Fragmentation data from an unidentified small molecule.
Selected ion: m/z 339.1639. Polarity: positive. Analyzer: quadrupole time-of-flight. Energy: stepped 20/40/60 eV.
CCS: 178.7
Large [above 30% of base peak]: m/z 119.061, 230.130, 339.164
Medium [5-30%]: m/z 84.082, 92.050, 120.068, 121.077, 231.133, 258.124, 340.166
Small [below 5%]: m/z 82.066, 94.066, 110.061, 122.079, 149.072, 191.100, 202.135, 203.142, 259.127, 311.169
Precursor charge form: [M+H]+. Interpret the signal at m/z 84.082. C5H10N+. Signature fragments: 84.082 = tetrahydropyridinium (piperidine type). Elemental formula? C16H20F2N4O2. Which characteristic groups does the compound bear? amide; piperidine; pyrimidine. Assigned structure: O=C(NCC(F)F)C1CCCCN1C(=O)c1ccnc(C2CC2)n1.
